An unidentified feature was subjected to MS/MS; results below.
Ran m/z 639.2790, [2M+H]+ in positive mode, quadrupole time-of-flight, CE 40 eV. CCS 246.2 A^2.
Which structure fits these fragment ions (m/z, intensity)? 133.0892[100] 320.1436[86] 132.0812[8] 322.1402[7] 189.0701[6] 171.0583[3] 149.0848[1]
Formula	C16H21N3O2S
Smiles	Cc1cccc2c1N(S(=O)(=O)c1cn(CC(C)C)cn1)CC2
Name	7-methyl-1-{[1-(2-methylpropyl)-1H-imidazol-4-yl]sulfonyl}-2,3-dihydro-1H-indole
